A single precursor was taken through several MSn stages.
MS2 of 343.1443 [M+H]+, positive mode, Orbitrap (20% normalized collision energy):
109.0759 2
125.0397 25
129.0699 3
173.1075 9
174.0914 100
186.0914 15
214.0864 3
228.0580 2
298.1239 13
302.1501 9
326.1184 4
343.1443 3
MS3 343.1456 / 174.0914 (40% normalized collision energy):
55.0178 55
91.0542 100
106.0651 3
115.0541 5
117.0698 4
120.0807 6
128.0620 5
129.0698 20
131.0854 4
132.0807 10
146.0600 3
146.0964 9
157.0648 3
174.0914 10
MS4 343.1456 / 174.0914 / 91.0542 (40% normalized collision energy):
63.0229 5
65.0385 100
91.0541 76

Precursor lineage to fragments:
C19H20FN2O3+, minus C8H8FNO2 gives C11H12NO+, minus C4H5NO gives C7H7+
1. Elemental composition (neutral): C19H19FN2O3
2. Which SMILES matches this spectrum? O=C(COc1ccc(F)cc1)NC1CCC(=O)NC1c1ccccc1
